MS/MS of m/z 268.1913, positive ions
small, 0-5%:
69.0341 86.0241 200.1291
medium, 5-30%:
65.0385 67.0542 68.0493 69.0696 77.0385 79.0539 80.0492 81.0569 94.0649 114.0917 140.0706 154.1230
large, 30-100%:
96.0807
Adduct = [M+H]+
Neutral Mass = 267.1834
Formula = C15H25NO3
Fragments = 96.0807 C6H10N+, 81.0569 C5H7N+, 79.0539 C6H7+, 77.0385 C6H5+, 67.0542 C5H7+
Groups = amide; alcohol
Smiles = CCC(OC1CCCC1)C(=O)N1CC(O)(C2CC2)C1
Instrument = Bruker timsTOF Pro 2
Collision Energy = 40 eV
Ccs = 165.1
